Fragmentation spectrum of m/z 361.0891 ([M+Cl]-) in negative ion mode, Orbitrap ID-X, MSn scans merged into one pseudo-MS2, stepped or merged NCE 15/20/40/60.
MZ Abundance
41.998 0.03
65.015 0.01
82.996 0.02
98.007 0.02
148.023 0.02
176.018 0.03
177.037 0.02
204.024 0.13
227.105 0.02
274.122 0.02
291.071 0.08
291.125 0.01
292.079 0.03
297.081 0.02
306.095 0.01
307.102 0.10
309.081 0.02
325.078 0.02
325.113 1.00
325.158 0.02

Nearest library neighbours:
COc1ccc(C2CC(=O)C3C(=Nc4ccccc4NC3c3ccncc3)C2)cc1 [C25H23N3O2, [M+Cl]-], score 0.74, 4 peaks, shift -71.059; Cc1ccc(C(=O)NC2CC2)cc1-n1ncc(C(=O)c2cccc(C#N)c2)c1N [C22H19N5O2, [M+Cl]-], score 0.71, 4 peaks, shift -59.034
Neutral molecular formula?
C17H18N4OS
Which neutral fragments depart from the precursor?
ClH (hydrogen chloride) to 325.113
Molecule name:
3-(DIMETHYLAMINO)-N-[2-METHYL-5-(1H-PYRAZOL-5-YL)THIOPHEN-3-YL]BENZAMIDE
Proposed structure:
c1cc(-c2cc(NC(=O)c3cccc(N(C)C)c3)c(C)s2)[nH]n1
